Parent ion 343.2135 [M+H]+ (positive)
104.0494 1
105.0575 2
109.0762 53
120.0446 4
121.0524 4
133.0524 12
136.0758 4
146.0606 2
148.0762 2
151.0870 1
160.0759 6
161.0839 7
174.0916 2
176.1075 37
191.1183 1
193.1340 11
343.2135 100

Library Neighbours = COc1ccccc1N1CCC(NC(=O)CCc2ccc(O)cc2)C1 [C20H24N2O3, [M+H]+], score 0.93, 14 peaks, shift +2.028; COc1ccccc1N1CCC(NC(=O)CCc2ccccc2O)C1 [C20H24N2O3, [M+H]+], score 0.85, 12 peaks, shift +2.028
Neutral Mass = 342.2056
Formula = C19H26N4O2
Precursor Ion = C19H27N4O2+
Fragments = 193.1340 C11H17N2O+, 176.1075 C11H14NO+, 160.0759 C10H10NO+, 136.0758 C8H10NO+, 120.0446 C7H6NO+, 109.0762 C6H9N2+
Smiles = COc1ccccc1N1CCC(NC(=O)CCc2cnn(C)c2C)C1
Instrument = Bruker timsTOF Pro 2
Collision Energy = 20/40/60 eV combined
Ccs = 181.3
